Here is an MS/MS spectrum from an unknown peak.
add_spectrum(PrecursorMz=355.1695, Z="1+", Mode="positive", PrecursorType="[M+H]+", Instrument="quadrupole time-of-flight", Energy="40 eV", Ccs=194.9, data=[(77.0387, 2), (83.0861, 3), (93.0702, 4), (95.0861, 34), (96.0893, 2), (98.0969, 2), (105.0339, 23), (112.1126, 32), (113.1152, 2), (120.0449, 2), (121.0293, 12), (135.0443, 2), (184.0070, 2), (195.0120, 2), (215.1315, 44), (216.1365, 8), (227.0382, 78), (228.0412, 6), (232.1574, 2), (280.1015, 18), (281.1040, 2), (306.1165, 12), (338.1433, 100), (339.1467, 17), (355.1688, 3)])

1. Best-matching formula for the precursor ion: C17H27N2O4S+
2. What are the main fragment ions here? 338.1433 C17H24NO4S+; 227.0382 C10H11O4S+; 215.1315 C14H17NO+; 112.1126 C7H14N+; 95.0861 C7H11+
3. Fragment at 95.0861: C7H11+
4. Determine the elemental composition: C17H26N2O4S
5. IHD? 6
6. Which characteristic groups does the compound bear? amide; methoxy; primary amine; benzene ring; piperidine
7. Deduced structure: COCCS(=O)(=O)c1ccc(C(=O)N2CCCC(C)C2CN)cc1
